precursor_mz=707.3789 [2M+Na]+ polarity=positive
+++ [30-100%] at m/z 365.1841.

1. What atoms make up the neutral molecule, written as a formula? C20H26N2O3
2. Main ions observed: 365.1841 C20H26N2NaO3+
3. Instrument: Bruker timsTOF Pro 2
4. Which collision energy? 40 eV
5. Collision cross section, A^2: 243.2
